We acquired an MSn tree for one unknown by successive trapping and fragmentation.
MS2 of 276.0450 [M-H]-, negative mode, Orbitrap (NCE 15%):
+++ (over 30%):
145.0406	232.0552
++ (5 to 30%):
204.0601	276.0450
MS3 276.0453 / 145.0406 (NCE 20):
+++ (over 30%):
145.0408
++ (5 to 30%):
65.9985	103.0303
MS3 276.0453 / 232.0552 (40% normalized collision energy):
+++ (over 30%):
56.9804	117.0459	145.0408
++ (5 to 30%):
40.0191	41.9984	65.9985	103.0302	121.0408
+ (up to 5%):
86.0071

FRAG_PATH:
C12H10N3O3S-, minus CO2 gives C11H10N3OS-
Question: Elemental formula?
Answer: C12H11N3O3S
Question: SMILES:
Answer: c1sc(CCNC(=O)c2ccccn2)nc1C(=O)O
